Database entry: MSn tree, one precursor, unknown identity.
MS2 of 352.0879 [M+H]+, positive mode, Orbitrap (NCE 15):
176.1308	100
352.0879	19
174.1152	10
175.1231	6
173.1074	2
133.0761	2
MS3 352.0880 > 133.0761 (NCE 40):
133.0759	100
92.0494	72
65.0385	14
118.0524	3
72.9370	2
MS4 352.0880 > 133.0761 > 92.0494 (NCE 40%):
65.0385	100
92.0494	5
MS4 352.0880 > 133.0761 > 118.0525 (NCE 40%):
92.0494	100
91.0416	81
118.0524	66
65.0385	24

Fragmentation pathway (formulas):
C16H19ClN3O2S+ -(C8H10ClNO2S)-> C8H9N2+ -(C2H3N)-> C6H6N+
C16H19ClN3O2S+ -(C8H10ClNO2S)-> C8H9N2+ -(CH3)-> C7H6N2+
1. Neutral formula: C16H18ClN3O2S
2. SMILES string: CC1CN(C)c2ccccc2N(S(=O)(=O)c2cncc(Cl)c2)C1
